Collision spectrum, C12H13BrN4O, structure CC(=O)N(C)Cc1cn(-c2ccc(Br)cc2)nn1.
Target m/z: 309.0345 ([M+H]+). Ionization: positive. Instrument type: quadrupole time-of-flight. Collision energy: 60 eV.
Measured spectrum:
big peaks (over 30%): 102.0472 / 128.0501 / 129.0580. mid-size peaks (5 to 30%): 78.0473 / 101.0394 / 103.0422 / 154.9498. small peaks (up to 5%): 75.0242 / 76.0322 / 77.0386 / 207.9753.
